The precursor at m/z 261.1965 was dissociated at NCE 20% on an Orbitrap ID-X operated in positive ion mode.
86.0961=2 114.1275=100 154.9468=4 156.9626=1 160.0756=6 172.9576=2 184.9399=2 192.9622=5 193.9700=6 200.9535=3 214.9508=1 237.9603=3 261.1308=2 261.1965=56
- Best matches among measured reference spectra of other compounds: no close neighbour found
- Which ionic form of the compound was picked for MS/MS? [M+H]+
- Formula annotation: C16H24N2O
